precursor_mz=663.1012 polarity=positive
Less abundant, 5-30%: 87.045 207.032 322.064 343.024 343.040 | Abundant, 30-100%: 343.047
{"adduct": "[2M+Na]+", "formula": "C11H11F3N4O2S", "smiles": "c1cc(S(=O)(=O)NCc2nncn2CC)c(F)c(F)c1F", "instrument": "Bruker timsTOF Pro 2", "collision_energy": "40 eV", "ccs": "238.8"}
